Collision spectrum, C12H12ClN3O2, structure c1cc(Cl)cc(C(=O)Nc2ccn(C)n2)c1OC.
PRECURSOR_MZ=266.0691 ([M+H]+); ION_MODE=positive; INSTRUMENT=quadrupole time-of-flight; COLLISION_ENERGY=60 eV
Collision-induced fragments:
+++ (30-100%)	111.0001 [C6H4Cl+],125.9871
++ (5-30%)	75.0230 [C6H3+],77.0385 [C6H5+],97.9922 [C5H3Cl+],153.9823
